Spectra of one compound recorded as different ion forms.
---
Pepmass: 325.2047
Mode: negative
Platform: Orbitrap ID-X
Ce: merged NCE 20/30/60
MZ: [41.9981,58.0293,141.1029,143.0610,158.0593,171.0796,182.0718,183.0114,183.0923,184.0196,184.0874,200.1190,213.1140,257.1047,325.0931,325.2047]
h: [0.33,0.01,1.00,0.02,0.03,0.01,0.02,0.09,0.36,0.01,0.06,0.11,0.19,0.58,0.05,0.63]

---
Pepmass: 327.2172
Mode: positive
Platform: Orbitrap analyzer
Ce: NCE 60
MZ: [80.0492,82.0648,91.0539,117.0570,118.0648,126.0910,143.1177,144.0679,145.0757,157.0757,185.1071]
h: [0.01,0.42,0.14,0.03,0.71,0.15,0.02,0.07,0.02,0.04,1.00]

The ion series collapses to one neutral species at 326.2120 from 325.2047 as [M-H]-, 326.2099 from 327.2172 as [M+H]+.
formula	C19H26N4O
fragments	from the [M+H]+ precursor, 185.1071 C12H13N2+, 144.0679 C9H8N2+, 126.0910 C7H12NO+, 91.0539 C7H7+, 82.0648 C5H8N+
smiles	CCC(NC(=O)CCC1CCNC1)c1ncc(-c2ccccc2)[nH]1
